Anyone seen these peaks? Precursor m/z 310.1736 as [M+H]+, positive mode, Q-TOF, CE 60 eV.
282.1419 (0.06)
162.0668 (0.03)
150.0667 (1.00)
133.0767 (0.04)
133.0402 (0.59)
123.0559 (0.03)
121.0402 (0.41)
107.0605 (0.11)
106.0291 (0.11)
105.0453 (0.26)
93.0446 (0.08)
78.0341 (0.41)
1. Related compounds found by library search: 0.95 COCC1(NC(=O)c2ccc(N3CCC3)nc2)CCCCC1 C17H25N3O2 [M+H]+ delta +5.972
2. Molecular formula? C16H21F2N3O
3. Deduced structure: O=C(NC1(C(F)F)CCCCC1)c1ccc(N2CCC2)nc1
